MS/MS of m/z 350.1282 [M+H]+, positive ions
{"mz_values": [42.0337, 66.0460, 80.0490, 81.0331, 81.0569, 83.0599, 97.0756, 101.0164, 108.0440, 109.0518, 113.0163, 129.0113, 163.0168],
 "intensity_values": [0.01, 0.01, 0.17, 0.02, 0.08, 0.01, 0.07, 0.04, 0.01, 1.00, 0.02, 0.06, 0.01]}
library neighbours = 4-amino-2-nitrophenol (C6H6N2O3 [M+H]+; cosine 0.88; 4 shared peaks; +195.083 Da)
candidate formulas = C15H19N5O3S (+0.2 ppm), C12H26ClFNO5P (-3.4 ppm), C9H22Cl2FN7O2 (+3.8 ppm); 41 CHNOPSFCl formulas within 5 ppm
formula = C15H19N5O3S
fragments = 97.0756 C5H9N2+; 81.0569 C5H7N+; 80.0490 C5H6N+
smiles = Cc1cc(C)n(C(CNS(=O)(=O)c2cn(C)cn2)c2ccco2)n1
instrument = Orbitrap ID-X
collision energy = 60% (normalized)
